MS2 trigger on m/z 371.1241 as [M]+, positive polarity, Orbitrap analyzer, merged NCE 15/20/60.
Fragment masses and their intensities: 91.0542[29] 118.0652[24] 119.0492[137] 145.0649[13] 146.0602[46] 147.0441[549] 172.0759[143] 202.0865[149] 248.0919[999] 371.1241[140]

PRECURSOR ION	C19H19N2O6+
FRAGMENTS	248.0919 C13H14NO4+; 202.0865 C12H12NO2+; 172.0759 C11H10NO+; 147.0441 C9H7O2+; 119.0492 C8H7O+
FORMULA	C19H19N2O6+
GROUPS	carboxylic acid; amide; phenol; benzene ring; pyridine
SMILES	O=C(C=Cc1ccc(O)cc1)NC(CC[n+]1cccc(C(=O)O)c1)C(=O)O
